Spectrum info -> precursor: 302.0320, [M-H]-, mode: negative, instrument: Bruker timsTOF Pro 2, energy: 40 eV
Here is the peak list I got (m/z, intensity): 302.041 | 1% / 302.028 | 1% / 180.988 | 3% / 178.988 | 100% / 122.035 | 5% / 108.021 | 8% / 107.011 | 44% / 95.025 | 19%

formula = C12H9ClF3N3O
smiles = Cn1cc(NC(=O)c2cc(Cl)cc(C(F)(F)F)c2)cn1
name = 3-chloro-N-(1-methyl-1H-pyrazol-4-yl)-5-(trifluoromethyl)benzamide
